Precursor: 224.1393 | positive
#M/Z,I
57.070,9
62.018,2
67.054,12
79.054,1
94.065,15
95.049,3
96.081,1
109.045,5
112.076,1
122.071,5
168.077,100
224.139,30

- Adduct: [M+H]+
- Deduce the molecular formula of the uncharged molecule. C11H17N3O2
- Assign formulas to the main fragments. 168.077 C7H10N3O2+, 67.054 C5H7+, 57.070 C4H9+
- Give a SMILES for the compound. CC(C)Cn1nnc2c1CC(C(=O)O)CC2
- Instrument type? Orbitrap ID-X
- Collision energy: NCE 30%
